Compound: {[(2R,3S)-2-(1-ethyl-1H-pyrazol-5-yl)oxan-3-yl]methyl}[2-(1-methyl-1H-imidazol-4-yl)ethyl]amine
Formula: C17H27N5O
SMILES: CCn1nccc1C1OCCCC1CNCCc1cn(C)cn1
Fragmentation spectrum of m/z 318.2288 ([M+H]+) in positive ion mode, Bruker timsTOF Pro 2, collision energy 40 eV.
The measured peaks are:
mz:
68.050,97.077,109.076,123.080,138.103,181.134,193.134
rel. int.:
2,21,100,9,96,4,3
Ion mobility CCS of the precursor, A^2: 176.6
